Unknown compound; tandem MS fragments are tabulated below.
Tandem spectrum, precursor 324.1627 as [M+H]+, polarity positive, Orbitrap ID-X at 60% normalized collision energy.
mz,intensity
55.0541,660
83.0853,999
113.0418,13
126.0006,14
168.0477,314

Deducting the [M+H]+ adduct from the precursor gives 324.1627 - 1.0073 = 323.1554 Da.
Even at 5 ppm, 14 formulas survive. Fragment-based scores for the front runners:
C17H25NO3S -0.3 ppm, 100%
C11H26N5O2PS +2.9 ppm, 100%
C10H22FN7O2S +4.5 ppm, 100%
Coverage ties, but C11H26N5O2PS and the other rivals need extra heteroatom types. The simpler C17H25NO3S is right (-0.3 ppm; RDBE 6).
Key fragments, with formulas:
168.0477 C8H10NOS+, loss of C9H16O2
83.0853 C6H11+, loss of C11H15NO3S
55.0541 C4H7+, loss of C13H19NO3S
Candidate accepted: CCOC(=O)c1cc(C(C)C)sc1NC(=O)C1CCCCC1, C17H25NO3S.
